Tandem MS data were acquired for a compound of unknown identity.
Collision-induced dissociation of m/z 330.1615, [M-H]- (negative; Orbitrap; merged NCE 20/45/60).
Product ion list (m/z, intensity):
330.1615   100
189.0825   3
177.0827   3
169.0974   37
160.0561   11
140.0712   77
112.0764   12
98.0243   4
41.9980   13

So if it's [M-H]-, the molecule itself is 330.1615 + 1.0073 = 331.1688 Da.
Mass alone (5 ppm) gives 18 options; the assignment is C18H22FN3O2, error -2.5 ppm, RDBE 9.
Formulas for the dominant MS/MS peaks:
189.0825 C11H10FN2-, loss of C7H11NO2
169.0974 C8H13N2O2-, loss of C10H8FN
160.0561 C10H7FN-, loss of C8H14N2O2
140.0712 C7H10NO2-, loss of C11H11FN2
112.0764 C6H10NO-, loss of C12H11FN2O
98.0243 C4H4NO2-, loss of C14H17FN2
41.9980 CNO-, loss of C17H21FN2O; cyanate
Substructures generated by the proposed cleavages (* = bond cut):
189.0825 *CN(*)CCc1c[nH]c2ccc(F)cc12
169.0974 *N1CC(C(=O)NC(C)C)CC1=O
160.0561 *CCc1c[nH]c2ccc(F)cc12
Conclusion: 1-[2-(5-fluoro-1H-indol-3-yl)ethyl]-5-oxo-N-(propan-2-yl)pyrrolidine-3-carboxamide, C18H22FN3O2, c12cc(F)ccc1[nH]cc2CCN1CC(C(=O)NC(C)C)CC1=O.
